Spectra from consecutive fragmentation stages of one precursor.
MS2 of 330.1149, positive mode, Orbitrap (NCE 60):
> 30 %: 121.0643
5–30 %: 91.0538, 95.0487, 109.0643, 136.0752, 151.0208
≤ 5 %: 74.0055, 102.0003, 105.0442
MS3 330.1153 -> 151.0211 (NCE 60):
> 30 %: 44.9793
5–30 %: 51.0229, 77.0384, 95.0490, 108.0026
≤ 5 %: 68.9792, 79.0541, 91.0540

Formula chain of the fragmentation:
C18H20NO3S+ -(C10H13NO2)-> C8H7OS+
How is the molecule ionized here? [M+H]+. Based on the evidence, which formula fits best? C18H19NO3S. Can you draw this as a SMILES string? COc1ccc(C2SCC(=O)N2Cc2cccc(OC)c2)cc1.
